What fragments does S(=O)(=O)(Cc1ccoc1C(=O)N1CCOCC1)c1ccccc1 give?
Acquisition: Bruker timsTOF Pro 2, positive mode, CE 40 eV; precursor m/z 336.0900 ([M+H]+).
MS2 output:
(85.0526,8)(C4H7NO+) (109.0292,100)(C6H5O2+) (125.0065,12)(C6H5OS+) (157.0658,5) (185.0602,3) (194.0819,29)(C10H12NO3+)
Ion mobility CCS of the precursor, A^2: 172.7
